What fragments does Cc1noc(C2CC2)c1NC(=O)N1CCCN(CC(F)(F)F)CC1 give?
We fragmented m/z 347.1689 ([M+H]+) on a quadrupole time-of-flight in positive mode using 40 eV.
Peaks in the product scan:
m/z 181.0621 intensiteit 1.000 / m/z 183.1113 intensiteit 0.314 / m/z 140.0690 intensiteit 0.244 / m/z 209.0907 intensiteit 0.127 / m/z 180.0881 intensiteit 0.111 / m/z 155.0799 intensiteit 0.087 / m/z 98.0846 intensiteit 0.086 / m/z 126.0534 intensiteit 0.081 / m/z 153.0645 intensiteit 0.052 / m/z 112.0377 intensiteit 0.043 / m/z 138.0537 intensiteit 0.035 / m/z 167.0800 intensiteit 0.035
CCS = 175.2
